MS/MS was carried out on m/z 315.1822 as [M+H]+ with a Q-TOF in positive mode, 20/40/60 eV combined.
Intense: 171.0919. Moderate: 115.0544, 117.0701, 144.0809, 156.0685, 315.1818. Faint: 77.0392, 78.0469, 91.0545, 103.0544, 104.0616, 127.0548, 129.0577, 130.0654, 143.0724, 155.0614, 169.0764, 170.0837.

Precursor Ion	C17H23N4O2+
Fragments	171.0919 C11H11N2+; 156.0685 C10H8N2+; 130.0654 C9H8N+; 117.0701 C9H9+; 115.0544 C9H7+
Formula	C17H22N4O2
Groups	amide, methoxy, tertiary amine, benzene ring, pyrrolidine, imidazole
Smiles	COC1CC(C(N)=O)N(Cc2ccc(-n3ccnc3)cc2C)C1
